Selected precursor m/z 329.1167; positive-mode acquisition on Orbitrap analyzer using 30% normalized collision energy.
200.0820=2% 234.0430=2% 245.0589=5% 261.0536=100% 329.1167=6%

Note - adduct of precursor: [M+H]+. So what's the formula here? C17H17ClN4O. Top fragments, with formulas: 261.0536 C12H10ClN4O+, 245.0589 C12H10ClN4+. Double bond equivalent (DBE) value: 11. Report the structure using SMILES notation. CN1C(=O)c2ccccc2N(C2CCCC2)c2nc(Cl)ncc21.
